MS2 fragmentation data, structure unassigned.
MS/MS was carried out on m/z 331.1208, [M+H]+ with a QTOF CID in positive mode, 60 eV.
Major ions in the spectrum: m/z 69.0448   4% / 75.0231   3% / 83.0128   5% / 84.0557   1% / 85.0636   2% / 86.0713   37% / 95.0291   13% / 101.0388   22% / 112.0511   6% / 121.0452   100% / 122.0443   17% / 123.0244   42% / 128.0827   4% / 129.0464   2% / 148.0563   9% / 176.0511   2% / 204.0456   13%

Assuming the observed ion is [M+H]+, M is 331.1208 - 1.0073 = 330.1135 Da.
10 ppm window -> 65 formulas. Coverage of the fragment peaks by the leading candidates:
C9H15FN10OS +0.1 ppm, 100%
C16H15FN4O3 +2.1 ppm, 100%
C11H16ClFN8O +4.7 ppm, 100%
C10H16FN8O2P +5.3 ppm, 100%
Rather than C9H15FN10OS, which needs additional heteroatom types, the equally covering C16H15FN4O3 is selected (+2.1 ppm, RDBE 11).
With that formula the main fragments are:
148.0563 C9H7FN+, loss of C7H9N3O3
112.0511 C4H6N3O+, loss of C12H10FNO2
95.0291 C6H4F+, loss of C10H12N4O3
86.0713 C3H8N3+, loss of C13H8FNO3
69.0448 C3H5N2+, loss of C13H11FN2O3
Fragments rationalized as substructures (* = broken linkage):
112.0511 *NCCc1noc(*)n1
95.0291 *c1ccc(F)cc1
Final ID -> CC(=O)NCCc1noc(Cc2coc(-c3ccc(F)cc3)n2)n1 | C16H15FN4O3
